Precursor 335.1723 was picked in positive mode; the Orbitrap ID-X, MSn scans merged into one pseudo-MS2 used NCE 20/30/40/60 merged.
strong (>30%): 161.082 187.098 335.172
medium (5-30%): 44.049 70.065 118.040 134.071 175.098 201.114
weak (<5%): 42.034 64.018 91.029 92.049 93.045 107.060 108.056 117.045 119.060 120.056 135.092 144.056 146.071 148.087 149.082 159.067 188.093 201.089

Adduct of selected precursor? [M+H]+. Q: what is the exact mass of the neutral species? 334.1654. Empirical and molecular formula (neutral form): C17H18N8. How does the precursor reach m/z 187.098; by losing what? C7H8N4. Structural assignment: c1c[nH]c2c(N3CCN(c4cc(C)nc5ccnn45)CC3)ncnc12.
